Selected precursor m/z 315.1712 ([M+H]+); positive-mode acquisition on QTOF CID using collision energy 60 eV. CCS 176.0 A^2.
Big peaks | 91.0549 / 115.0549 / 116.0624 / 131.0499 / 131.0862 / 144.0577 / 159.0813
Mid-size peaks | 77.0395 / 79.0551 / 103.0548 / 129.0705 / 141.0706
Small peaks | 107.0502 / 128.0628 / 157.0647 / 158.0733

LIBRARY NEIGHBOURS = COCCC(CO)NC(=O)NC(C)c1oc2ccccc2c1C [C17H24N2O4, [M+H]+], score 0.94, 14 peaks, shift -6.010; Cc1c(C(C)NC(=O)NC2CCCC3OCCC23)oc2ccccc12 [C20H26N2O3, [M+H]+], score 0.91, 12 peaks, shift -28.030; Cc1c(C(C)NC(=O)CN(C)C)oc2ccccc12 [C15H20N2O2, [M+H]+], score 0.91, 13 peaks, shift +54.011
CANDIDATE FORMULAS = C12H28Cl2N4O (-0.3 ppm), C18H22N2O3 (+2.8 ppm), C14H28ClFO4 (-6.7 ppm), C12H27ClN2O5 (+9.8 ppm); 35 CHNOPSFCl formulas within 10 ppm
FORMULA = C18H22N2O3
PRECURSOR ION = C18H23N2O3+
GROUPS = alcohol; urea; benzene ring; furan
SMILES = Cc1c(C(C)NC(=O)NC2C=CC(CO)C2)oc2ccccc12
